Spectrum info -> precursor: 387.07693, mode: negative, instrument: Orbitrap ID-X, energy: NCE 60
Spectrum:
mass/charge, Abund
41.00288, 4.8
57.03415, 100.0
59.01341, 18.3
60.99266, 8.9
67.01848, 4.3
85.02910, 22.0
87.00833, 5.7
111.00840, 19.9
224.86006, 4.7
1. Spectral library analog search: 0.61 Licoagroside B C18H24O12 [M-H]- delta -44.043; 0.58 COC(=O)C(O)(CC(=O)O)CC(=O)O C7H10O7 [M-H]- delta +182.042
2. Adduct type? [M-H]-
3. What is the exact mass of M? 388.0844
4. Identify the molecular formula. C18H22Cl2O5
5. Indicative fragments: 59.01341 = acetate or sugar cross-ring ion
6. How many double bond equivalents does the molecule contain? 7
7. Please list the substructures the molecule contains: carboxylic acid, lactone, alcohol, benzene ring, aryl chloride
8. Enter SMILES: O=C(O)CC1(O)CC(CCCCCCc2ccc(Cl)cc2Cl)OC1=O
